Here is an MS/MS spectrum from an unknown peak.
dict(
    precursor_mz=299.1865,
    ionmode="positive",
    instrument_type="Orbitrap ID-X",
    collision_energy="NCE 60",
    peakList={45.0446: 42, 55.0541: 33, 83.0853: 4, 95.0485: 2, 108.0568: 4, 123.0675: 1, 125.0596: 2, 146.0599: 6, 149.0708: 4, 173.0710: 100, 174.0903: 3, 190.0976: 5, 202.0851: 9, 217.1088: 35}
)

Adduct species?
[M+H]+
Which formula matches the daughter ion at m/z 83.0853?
C6H11+
Candidate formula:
C17H22N4O
Structural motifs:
methoxy; aniline nitrogen; benzene ring; pyrimidine
Proposed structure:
COc1ccc(Nc2cc(NC3CCCCC3)ncn2)cc1
What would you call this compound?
VUT-MK142
